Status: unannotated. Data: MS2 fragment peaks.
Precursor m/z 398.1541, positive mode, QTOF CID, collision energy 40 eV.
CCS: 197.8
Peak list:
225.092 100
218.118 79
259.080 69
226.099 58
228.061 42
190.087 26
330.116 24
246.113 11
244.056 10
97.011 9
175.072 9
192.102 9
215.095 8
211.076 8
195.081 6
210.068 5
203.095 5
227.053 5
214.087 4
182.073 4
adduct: [M+H]+
neutral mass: 397.1460
fragments: 330.116 C18H20NO3S+, 259.080 C15H15O2S+, 228.061 C12H10N3S+, 218.118 C13H16NO2+, 190.087 C11H12NO2+
formula: C21H23N3O3S
rdbe: 12
smiles: COc1cc2c(cc1OC)C(c1cccs1)N(C(=O)CCn1ccnc1)CC2
name: 1-[6,7-dimethoxy-1-(thiophen-2-yl)-1,2,3,4-tetrahydroisoquinolin-2-yl]-3-(1H-imidazol-1-yl)propan-1-one
